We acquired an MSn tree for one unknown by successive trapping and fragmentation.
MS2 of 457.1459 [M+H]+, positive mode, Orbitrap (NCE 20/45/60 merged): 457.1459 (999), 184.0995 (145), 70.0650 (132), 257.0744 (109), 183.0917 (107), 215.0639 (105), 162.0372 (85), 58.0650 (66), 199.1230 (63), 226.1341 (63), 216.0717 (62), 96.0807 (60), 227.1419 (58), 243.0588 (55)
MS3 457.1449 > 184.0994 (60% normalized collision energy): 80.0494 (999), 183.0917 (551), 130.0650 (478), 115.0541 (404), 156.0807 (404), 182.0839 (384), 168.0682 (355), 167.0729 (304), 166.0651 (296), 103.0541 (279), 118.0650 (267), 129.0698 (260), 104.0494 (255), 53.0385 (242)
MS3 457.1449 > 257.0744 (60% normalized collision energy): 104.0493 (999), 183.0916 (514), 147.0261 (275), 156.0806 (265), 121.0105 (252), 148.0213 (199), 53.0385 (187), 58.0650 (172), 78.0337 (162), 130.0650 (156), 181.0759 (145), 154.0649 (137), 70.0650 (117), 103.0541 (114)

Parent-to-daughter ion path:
C23H26ClN4O2S+ -(C11H14ClN2O2S)-> C12H12N2+
C23H26ClN4O2S+ -(C9H13ClN2O)-> C14H13N2OS+
Formula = C23H25ClN4O2S
Smiles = COc1ccc(NC(=O)CSC2=NC3(CCN(C)CC3)N=C2c2ccccc2)cc1Cl
